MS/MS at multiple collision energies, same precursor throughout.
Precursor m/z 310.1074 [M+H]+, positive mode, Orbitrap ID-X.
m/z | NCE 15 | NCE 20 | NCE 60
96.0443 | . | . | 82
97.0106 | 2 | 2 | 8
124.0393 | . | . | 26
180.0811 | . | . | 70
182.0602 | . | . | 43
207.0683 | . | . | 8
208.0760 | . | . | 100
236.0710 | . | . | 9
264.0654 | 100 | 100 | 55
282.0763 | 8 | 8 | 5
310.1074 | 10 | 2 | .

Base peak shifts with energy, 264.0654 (C16H10NO3+) first, then 208.0760 (C14H10NO+) at the top of the ramp.
- Which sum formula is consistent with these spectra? C18H15NO4
- What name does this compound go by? Ethyl 4-oxo-1-phenoxy-4H-quinolizine-3-carboxylate
- What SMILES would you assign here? CCOC(=O)c1cc(Oc2ccccc2)c2ccccn2c1=O
